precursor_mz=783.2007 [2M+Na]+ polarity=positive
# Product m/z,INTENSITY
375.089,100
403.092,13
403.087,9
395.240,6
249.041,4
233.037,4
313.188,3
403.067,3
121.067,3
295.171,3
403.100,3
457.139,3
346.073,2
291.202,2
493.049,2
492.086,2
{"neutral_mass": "380.1055", "formula": "C18H16N6O2S", "precursor_ion": "C36H32N12NaO4S2+", "rdbe": "14", "groups": "amide, methoxy, thioether, benzene ring, pyrimidine", "smiles": "COc1ccc(CNC(=O)CSc2nc3ccccc3c3nnnn23)cc1", "instrument": "Bruker timsTOF Pro 2", "collision_energy": "40 eV", "ccs": "260.9"}
